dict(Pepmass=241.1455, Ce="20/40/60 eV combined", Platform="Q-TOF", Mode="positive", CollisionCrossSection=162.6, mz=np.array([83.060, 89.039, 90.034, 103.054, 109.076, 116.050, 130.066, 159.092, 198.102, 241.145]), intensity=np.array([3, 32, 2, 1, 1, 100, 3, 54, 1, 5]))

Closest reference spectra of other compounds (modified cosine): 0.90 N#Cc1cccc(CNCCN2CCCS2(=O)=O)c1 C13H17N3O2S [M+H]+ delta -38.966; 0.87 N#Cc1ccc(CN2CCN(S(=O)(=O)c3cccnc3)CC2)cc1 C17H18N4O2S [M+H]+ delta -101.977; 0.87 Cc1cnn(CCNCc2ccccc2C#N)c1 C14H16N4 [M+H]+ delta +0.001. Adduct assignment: [M+H]+. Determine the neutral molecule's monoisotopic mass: 240.1375. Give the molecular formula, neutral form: C14H16N4. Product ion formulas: 159.092 C10H11N2+; 130.066 C9H8N+; 116.050 C8H6N+; 89.039 C7H5+; 83.060 C4H7N2+. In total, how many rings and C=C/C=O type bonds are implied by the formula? 9. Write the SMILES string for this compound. Cc1cnn(CCNCc2ccc(C#N)cc2)c1.
